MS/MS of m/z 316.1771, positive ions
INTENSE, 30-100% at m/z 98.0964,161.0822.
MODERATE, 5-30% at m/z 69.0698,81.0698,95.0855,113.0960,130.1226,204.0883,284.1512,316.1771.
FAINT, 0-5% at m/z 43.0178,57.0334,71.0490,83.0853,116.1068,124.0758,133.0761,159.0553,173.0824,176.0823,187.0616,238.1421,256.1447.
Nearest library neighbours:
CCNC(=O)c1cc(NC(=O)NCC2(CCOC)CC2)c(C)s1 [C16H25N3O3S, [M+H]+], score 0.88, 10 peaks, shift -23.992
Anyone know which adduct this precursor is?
[M+H]+
Possible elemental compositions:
C16H21N5O2 (+0.9 ppm), C11H22ClN9 (+3.7 ppm), C15H26ClN3O2 (-4.9 ppm); 11 CHNOPSFCl formulas within 5 ppm
State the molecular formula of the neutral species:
C16H21N5O2
Which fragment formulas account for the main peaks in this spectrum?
284.1512 C15H18N5O+, 204.0883 C9H10N5O+, 161.0822 C8H9N4+, 130.1226 C7H16NO+, 98.0964 C6H12N+
Which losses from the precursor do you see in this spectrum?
CH4O (methanol) to 284.1512
Groups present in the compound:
methoxy, urea, benzene ring
Annotated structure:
COCCC1(CNC(=O)Nc2cccc(-n3ccnn3)c2)CC1
MS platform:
Orbitrap ID-X
Which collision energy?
NCE 15%
